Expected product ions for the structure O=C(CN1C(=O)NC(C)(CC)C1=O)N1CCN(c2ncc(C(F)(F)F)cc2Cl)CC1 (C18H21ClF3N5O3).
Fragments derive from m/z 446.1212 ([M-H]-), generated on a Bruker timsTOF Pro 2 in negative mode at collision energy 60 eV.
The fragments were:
97.041 (8), 111.020 (15), 125.035 (10), 138.056 (9), 141.067 (9), 155.083 (8), 159.018 (25), 174.988 (13), 194.994 (100), 195.065 (17), 208.002 (7), 264.053 (52)
